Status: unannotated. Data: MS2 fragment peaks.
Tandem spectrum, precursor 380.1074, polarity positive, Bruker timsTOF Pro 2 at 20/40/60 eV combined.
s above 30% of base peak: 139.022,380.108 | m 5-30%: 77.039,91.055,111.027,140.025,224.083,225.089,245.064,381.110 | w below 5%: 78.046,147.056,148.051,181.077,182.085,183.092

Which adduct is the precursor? [M+H]+. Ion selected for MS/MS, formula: C20H18N3O3S+. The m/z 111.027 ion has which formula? C6H7S+. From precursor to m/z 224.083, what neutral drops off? C7H8O2S. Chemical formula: C20H17N3O3S. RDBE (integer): 14. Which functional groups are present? benzene ring, pyridine. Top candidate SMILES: Cc1ccc(S(=O)(=O)c2ccc(Cn3nc4ccccn4c3=O)cc2)cc1.
